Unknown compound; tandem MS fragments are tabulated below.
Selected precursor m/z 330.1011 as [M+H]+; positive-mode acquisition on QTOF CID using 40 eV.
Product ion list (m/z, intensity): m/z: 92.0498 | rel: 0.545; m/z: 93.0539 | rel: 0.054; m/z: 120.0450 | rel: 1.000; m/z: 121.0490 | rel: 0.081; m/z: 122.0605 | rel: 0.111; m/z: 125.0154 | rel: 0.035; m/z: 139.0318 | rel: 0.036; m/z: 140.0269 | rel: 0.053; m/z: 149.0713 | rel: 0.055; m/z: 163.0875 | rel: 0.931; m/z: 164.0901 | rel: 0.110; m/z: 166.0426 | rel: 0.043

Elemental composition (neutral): C17H16ClN3O2. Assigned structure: Cc1cncc(C(=O)N2CCNC(=O)C2c2ccccc2Cl)c1.
